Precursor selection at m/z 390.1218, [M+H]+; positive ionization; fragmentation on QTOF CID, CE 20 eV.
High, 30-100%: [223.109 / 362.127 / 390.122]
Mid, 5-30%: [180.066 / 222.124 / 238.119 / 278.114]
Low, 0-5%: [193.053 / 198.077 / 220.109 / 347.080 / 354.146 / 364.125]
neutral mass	389.1142
candidate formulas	C19H20ClN3O4 (+0.7 ppm), C15H21FN3O6P (-1.7 ppm), C13H29ClN3O2PS2 (+4.6 ppm), C17H21F2NO5S (+9.4 ppm), C13H19N5O9 (-9.6 ppm); 138 CHNOPSFCl formulas within 10 ppm
formula	C19H20ClN3O4
smiles	O=C1NCCN(C(=O)c2coc(C3CCOCC3)n2)C1c1ccccc1Cl
